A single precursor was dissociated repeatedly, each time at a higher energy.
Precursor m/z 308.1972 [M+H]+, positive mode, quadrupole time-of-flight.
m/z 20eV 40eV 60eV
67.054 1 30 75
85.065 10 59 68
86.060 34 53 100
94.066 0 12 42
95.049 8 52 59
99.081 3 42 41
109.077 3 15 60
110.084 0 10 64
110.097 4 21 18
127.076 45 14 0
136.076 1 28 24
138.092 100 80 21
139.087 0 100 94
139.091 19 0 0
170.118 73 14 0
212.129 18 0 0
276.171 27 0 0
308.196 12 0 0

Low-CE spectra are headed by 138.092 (C8H12NO+); high-CE spectra are headed by 86.060 (C4H8NO+).
Fragment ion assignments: 276.171 C15H22N3O2+, 212.129 C11H18NO3+, 170.118 C9H16NO2+, 139.087 C7H11N2O+, 138.092 C8H12NO+, 136.076 C8H10NO+, 127.076 C7H11O2+, 110.097 C7H12N+. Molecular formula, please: C16H25N3O3. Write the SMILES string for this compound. c1(C)[nH]nc(C)c1C1COCCN1C(=O)CC1(COC)CC1.
